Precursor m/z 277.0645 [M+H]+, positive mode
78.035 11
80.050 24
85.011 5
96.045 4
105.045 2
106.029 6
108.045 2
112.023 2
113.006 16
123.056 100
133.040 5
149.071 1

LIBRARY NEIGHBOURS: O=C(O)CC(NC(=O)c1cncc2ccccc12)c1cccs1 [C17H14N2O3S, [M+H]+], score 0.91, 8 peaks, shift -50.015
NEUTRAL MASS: 276.0569
CANDIDATE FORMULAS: C13H12N2O3S (+1.3 ppm), C7H18Cl2N4OS (-2.2 ppm), C15H13ClO3 (+6.9 ppm); 49 CHNOPSFCl formulas within 10 ppm
FORMULA: C13H12N2O3S
FRAGMENTS: 133.040 C7H5N2O+, 123.056 C6H7N2O+, 106.029 C6H4NO+, 85.011 C4H5S+, 80.050 C5H6N+, 78.035 C5H4N+
RDBE: 9
SMILES: O=C(O)CC(NC(=O)c1cccnc1)c1cccs1
INSTRUMENT: Bruker timsTOF Pro 2
COLLISION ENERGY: 40 eV
CCS: 167.2
